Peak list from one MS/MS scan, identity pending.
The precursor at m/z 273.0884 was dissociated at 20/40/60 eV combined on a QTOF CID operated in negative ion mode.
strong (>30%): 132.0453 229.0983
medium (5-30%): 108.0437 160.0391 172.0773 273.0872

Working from [M-H]-: M = 273.0884 + 1.0073 = 274.0957 Da.
We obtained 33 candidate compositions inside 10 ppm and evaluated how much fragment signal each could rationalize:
C14H14N2O4 +1.2 ppm, 100%
C7H20ClN4O3P -1.7 ppm, 97%
C11H15FN2O5 -3.0 ppm, 96%
C9H15ClN6O2 +4.3 ppm, 100%
C8H15N6O3P +4.9 ppm, 100%
Candidate C14H14N2O4 preferred (+1.2 ppm, RDBE 9); candidates such as C9H15ClN6O2 achieve the same coverage only with more heteroatom kinds.
Formulas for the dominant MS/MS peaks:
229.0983 C13H13N2O2-, loss of carbon dioxide (CO2)
160.0391 C9H6NO2-, loss of C5H7NO2
132.0453 C8H6NO-, loss of C6H7NO3
108.0437 C6H6NO-, loss of C8H7NO3
For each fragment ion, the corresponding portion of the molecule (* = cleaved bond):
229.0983 *C1CCCN1C(=O)c1cc2nc(C)ccc2o1
160.0391 *C(=O)c1cc2nc(C)ccc2o1
132.0453 *c1cc2nc(C)ccc2o1
These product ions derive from N1(C(=O)c2cc3nc(C)ccc3o2)CCCC1C(=O)O, molecular formula C14H14N2O4.
